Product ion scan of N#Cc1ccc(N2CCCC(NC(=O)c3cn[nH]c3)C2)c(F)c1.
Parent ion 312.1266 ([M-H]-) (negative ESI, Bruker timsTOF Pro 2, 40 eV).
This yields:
92.026 [1000], 67.031 [468], 135.037 [274], 312.129 [51], 110.036 [38], 198.103 [37], 65.015 [27]
CCS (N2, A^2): 182.0
